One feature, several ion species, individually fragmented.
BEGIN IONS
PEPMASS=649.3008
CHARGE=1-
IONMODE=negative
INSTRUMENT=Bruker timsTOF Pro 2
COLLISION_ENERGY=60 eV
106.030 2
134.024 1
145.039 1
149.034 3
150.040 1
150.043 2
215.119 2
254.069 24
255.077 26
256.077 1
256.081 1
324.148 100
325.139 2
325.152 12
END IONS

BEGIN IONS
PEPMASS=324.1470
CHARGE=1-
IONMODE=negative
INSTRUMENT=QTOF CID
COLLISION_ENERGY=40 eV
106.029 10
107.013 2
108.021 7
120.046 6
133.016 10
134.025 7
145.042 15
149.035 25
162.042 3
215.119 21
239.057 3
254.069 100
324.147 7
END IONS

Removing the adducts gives 325.1540 from 649.3008 as [2M-H]-, 325.1543 from 324.1470 as [M-H]-.
1. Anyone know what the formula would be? C17H19N5O2
2. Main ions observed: from the [2M-H]- precursor, 324.148 C17H18N5O2-, 254.069 C12H8N5O2-
3. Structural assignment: O=c1nc(NCc2ccc(OC3CCCC3)cc2)[nH]c2[nH]ncc12
